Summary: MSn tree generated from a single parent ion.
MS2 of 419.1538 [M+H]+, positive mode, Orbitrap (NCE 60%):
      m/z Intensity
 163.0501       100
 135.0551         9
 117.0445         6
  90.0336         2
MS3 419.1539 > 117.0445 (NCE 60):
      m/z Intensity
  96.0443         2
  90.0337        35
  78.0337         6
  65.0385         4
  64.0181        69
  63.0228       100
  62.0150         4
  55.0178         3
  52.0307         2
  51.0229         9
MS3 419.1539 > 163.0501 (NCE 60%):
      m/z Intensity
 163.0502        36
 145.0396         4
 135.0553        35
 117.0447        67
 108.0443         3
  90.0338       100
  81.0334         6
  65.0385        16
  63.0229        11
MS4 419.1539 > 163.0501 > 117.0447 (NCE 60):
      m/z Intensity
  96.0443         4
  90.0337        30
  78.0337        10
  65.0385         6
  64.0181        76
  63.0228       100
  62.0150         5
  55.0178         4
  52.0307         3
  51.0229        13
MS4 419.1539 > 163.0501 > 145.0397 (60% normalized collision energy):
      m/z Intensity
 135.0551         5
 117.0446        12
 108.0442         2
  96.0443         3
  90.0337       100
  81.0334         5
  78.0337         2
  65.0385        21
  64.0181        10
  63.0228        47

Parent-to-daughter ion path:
C23H23N4O2S+ -(C16H18N2O2S)-> C7H5N2+
What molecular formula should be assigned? C23H22N4O2S. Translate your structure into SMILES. COc1ccccc1-c1csc(C2CCN(C(=O)c3cn4ccccc4n3)CC2)n1.
